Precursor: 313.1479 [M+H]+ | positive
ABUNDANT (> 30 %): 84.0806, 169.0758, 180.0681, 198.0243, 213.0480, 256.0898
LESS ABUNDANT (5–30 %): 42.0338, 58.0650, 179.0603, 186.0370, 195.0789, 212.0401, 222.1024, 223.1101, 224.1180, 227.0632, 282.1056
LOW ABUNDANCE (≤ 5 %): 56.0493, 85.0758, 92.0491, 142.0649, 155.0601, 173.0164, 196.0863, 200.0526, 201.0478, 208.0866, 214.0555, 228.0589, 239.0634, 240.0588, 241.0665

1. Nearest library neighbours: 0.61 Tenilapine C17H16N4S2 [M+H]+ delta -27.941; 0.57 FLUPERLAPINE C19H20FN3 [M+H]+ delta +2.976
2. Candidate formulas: C13H25FO5S (-0.2 ppm), C17H20N4S (-0.8 ppm), C12H23F2N2O3P (-2.6 ppm); 16 CHNOPSFCl formulas within 5 ppm
3. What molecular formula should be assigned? C17H20N4S
4. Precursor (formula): C17H21N4S+
5. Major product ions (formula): 256.0898 C14H14N3S+, 198.0243 C11H6N2S+, 169.0758 C11H9N2+
6. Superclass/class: Benzodiazepines
7. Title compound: olanzapine
8. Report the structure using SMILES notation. Cc1cc2c(s1)Nc1ccccc1N=C2N1CCN(C)CC1
9. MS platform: Orbitrap ID-X
10. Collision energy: NCE 60
